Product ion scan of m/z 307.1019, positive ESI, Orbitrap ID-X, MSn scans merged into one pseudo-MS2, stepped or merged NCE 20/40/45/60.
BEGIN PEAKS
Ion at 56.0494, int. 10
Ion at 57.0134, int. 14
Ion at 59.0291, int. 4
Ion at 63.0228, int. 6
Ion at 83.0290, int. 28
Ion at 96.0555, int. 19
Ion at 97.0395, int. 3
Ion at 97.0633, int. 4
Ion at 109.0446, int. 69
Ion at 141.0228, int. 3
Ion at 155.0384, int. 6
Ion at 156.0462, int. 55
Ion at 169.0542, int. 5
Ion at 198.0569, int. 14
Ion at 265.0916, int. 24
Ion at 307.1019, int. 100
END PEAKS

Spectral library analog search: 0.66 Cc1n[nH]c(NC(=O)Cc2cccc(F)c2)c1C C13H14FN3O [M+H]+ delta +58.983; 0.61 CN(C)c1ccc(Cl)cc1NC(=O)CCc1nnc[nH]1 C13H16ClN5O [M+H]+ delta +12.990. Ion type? [M+H]+. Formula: C14H15FN4OS. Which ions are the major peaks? 265.0916 C12H14FN4S+; 156.0462 C5H8N4S+; 109.0446 C7H6F+. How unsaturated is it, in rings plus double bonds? 9. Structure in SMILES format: CC(=O)N1CCCn2c(SCc3ccc(F)cc3)nnc21.
